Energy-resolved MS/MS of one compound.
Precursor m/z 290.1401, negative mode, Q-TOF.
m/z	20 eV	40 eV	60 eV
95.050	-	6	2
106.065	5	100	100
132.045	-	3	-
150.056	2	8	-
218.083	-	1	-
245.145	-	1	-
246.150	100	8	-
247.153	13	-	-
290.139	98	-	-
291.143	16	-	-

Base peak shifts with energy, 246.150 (C15H20NO2-) first, then 106.065 (C7H8N-) at the top of the ramp.
{"adduct": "[M-H]-", "formula": "C16H21NO4", "smiles": "Cc1cc(NC(=O)C2C(C)OC(C)C2C)ccc1C(=O)O"}
